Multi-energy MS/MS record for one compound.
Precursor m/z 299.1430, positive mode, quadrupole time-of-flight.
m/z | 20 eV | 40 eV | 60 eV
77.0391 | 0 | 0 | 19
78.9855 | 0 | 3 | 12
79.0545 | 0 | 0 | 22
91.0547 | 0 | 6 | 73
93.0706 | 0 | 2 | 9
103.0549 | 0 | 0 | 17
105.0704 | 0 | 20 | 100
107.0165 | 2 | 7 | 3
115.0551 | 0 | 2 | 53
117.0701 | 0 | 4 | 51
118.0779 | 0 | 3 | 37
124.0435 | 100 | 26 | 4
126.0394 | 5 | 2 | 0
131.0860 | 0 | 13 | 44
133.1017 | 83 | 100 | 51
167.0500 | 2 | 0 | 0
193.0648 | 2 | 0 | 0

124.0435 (C3H10NO2S+) is most intense at low collision energy but is overtaken by 105.0704 (C8H9+) at high collision energy.
The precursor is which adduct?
[M+H]+
Major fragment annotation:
133.1017 C10H13+, 131.0860 C10H11+, 124.0435 C3H10NO2S+, 118.0779 C9H10+, 117.0701 C9H9+, 115.0551 C9H7+, 105.0704 C8H9+, 103.0549 C8H7+
Molecular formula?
C14H22N2O3S
Please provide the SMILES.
Cc1cccc(C(C)NC(=O)NCCS(C)(=O)=O)c1C
Which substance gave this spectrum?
1-[1-(2,3-dimethylphenyl)ethyl]-3-(2-methanesulfonylethyl)urea
